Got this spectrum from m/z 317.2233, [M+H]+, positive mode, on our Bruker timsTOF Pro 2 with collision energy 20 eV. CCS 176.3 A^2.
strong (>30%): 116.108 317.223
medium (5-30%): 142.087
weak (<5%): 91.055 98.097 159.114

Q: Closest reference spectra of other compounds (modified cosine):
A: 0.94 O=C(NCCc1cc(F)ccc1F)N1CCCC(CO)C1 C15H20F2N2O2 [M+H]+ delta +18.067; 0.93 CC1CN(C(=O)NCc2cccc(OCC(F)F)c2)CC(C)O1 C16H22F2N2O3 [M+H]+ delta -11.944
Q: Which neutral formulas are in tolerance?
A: C18H33ClO2 (-2.8 ppm), C19H28N2O2 (+3.0 ppm), C12H25FN8O (+7.9 ppm); 13 CHNOPSFCl formulas within 10 ppm
Q: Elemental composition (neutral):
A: C19H28N2O2
Q: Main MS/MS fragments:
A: 159.114 C7H15N2O2+, 142.087 C7H12NO2+, 116.108 C6H14NO+, 98.097 C6H12N+
Q: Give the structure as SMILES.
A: O=C(NCC1(Cc2ccccc2)CCC1)N1CCC(CO)CC1
